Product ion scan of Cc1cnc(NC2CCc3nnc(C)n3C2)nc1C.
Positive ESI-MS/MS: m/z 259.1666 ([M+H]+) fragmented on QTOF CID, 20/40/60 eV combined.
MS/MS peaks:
[259.1675, 100%];[136.0875, 36%];[162.1032, 22%];[124.0875, 16%];[148.0875, 9%];[107.0610, 7%];[80.0503, 5%];[110.0720, 4%];[176.1187, 3%];[78.0345, 3%];[161.0955, 2%];[134.0724, 2%];[95.0610, 2%]
CCS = 164.4
